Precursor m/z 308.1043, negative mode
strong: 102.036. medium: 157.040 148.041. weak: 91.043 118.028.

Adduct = [M-H]-
Formula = C17H15N3O3
Rdbe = 12
Groups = nitrile; urea; benzene ring
Smiles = N#Cc1cccc(CNC(=O)NCc2ccc3c(c2)OCO3)c1
Instrument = Bruker timsTOF Pro 2
Collision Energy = 40 eV
Ccs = 178.1
